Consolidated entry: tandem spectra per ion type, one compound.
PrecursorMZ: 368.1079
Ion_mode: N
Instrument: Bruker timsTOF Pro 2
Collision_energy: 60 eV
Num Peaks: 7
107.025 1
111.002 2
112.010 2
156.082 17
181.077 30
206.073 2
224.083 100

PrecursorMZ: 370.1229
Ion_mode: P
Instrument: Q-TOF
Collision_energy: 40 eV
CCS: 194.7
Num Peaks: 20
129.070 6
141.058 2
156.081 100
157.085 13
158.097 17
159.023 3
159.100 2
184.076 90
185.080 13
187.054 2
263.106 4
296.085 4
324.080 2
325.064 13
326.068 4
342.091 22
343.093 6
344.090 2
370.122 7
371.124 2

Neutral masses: 369.1152 from 368.1079 as [M-H]-, 369.1156 from 370.1229 as [M+H]+.
- Which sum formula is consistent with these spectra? C19H19N3O3S
- Determine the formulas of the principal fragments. from the [M-H]- precursor, 181.077 C12H9N2-; 156.082 C11H10N-
- Inferred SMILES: CCOC(=O)c1sc(NC(=O)c2cc3cc(C)ccc3nc2C)nc1C
